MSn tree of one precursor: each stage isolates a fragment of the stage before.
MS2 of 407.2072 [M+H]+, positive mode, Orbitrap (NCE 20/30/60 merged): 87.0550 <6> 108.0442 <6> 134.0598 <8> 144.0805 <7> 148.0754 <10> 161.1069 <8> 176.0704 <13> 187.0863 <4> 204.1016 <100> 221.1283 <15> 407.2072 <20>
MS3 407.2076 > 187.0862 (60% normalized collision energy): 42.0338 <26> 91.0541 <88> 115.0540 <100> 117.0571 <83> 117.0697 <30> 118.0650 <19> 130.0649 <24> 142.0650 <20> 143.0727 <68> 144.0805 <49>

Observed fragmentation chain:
C23H27N4O3+ -(C12H16N2O2)-> C11H11N2O+
Question: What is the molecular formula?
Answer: C23H26N4O3
Question: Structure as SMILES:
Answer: CCOc1ccc(N2CC(NC(=O)NCCn3ccc4ccccc43)CC2=O)cc1
